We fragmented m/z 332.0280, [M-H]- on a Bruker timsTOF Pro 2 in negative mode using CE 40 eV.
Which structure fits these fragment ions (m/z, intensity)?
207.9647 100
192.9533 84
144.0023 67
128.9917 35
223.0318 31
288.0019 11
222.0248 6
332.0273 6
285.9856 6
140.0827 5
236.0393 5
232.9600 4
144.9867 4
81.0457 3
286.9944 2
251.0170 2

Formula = C12H13ClFN3O3S
Rdbe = 7
Smiles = Cc1cc(NS(=O)(=O)c2cc(F)cc(Cl)c2)nn1CCO
